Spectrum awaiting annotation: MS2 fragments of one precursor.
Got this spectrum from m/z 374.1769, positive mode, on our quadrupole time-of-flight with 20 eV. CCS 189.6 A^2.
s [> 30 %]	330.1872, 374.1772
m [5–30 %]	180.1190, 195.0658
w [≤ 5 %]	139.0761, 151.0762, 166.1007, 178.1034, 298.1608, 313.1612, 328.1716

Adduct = [M+H]+
Formula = C21H24FNO4
Smiles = COc1cc(OC)cc(C(C(=O)O)N2CCc3ccc(F)cc3C(C)C2)c1
